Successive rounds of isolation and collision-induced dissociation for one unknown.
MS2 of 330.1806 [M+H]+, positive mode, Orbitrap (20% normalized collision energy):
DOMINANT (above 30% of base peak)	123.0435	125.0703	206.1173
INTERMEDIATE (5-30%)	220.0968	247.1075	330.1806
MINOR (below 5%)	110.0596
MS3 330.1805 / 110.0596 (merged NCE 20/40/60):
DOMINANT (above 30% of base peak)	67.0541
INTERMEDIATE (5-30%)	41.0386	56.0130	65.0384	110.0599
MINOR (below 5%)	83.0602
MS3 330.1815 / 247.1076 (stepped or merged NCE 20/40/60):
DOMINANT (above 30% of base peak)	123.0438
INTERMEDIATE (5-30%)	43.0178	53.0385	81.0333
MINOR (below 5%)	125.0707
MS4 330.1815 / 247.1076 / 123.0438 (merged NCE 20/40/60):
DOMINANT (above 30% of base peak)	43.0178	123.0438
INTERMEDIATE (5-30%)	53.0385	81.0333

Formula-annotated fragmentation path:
C18H24N3O3+, minus C12H16N2O2 gives C6H8NO+
{"formula": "C18H23N3O3", "smiles": "c1c(C)nc(C)nc1OC1CCN(C(=O)c2cc(C)oc2C)CC1"}
